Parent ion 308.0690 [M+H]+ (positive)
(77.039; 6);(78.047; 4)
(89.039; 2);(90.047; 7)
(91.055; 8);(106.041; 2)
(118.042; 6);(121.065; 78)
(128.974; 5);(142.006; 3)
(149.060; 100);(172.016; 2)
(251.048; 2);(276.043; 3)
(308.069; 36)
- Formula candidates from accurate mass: C15H14ClNO4 (+1.9 ppm), C13H16ClF2NOS (+2.6 ppm), C8H16F2NO7P (-5.0 ppm), C10H20ClF2NOS2 (-8.4 ppm); 64 CHNOPSFCl formulas within 10 ppm
- Write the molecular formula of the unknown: C15H14ClNO4
- SMILES: COC(=O)c1ccc(CN(C)C(=O)c2ccc(Cl)o2)cc1
- MS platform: Bruker timsTOF Pro 2
- Energy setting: 20/40/60 eV combined
- Collision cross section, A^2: 172.0
